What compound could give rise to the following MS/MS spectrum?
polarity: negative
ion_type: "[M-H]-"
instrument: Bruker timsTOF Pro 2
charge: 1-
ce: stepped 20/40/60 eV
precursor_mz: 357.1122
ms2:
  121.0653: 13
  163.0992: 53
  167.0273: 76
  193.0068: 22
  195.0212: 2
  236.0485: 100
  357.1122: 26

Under [M-H]-, neutral M equals 357.1122 + 1.0073 = 358.1195 Da.
Of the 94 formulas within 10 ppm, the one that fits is C18H19ClN4O2 (-0.5 ppm, RDBE 11).
Interpreting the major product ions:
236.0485 C12H11ClNO2-, loss of C6H7N3
193.0068 C10H6ClO2-, loss of C8H12N4
167.0273 C9H8ClO-, loss of C9H10N4O
163.0992 C8H11N4-, loss of C10H7ClO2
121.0653 C8H9O-, loss of C10H9ClN4O
The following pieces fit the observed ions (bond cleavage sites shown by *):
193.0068 *C(=O)C1CCOc2ccc(Cl)cc21
167.0273 *C1CCOc2ccc(Cl)cc21
163.0992 *N1CCn2c(nnc2C2CC2)C1
Our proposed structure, c1c(Cl)ccc2c1C(C(=O)N1CCn3c(nnc3C3CC3)C1)CCO2, matches the formula C18H19ClN4O2.
